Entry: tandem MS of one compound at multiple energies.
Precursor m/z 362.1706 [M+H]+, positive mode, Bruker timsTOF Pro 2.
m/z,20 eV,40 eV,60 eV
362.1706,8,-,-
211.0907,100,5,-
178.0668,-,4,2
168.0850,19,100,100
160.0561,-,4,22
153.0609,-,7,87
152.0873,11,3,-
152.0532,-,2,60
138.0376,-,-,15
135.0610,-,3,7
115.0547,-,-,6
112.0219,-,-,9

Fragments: 211.0907 C10H15N2OS+; 160.0561 C10H7FN+; 153.0609 C8H11NS+; 152.0873 C9H11FN+; 152.0532 C8H10NS+; 138.0376 C7H8NS+
Formula: C19H24FN3OS
Smiles: CC(NC(=O)N1CCc2cc(F)ccc2C1)c1nc(C(C)(C)C)cs1
